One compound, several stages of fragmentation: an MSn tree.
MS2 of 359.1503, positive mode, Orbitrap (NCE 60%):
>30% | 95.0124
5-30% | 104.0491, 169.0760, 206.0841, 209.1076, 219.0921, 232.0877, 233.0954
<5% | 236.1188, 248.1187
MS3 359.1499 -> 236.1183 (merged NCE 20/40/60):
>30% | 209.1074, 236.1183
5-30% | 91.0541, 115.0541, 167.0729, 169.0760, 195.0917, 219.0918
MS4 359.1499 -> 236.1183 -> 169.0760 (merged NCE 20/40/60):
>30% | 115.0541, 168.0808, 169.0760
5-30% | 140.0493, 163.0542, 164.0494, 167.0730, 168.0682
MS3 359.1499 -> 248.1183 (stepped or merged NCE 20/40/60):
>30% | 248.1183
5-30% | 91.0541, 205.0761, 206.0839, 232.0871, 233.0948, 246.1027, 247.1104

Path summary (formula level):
C21H19N4O2+ -(C6H5NO2)-> C15H14N3+ -(C4H5N)-> C11H9N2+
C21H19N4O2+ -(C5H5NO2)-> C16H14N3+
1. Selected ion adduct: [M+H]+
2. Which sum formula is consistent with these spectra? C21H18N4O2
3. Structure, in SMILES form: Cc1ccccc1-n1nc2c(c1-n1cccc1)CN(C(=O)c1ccco1)C2
